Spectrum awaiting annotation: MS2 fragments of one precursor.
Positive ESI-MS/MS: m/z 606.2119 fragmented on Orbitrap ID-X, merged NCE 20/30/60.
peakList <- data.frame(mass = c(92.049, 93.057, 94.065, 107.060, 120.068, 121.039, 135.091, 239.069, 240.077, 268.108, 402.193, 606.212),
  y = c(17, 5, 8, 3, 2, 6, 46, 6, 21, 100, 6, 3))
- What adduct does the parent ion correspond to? [M+H]+
- Theoretical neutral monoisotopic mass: 605.2050
- Precursor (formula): C32H28F4N5O3+
- The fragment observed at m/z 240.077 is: C13H10N3O2+
- Neutral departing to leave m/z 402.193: C9H4F4O
- Suggest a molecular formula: C32H27F4N5O3
- Propose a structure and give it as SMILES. CCOc1ccc(-n2c(C(C)N(Cc3cccnc3)C(=O)Cc3ccc(F)c(C(F)(F)F)c3)nc3ncccc3c2=O)cc1
